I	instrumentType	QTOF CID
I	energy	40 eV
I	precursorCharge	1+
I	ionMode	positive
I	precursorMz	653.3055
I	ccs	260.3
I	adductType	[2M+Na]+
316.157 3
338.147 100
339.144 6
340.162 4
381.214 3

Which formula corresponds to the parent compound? C17H21N3O3. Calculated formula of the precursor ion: C34H42N6NaO6+. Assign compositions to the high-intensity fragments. 338.147 C17H21N3NaO3+.
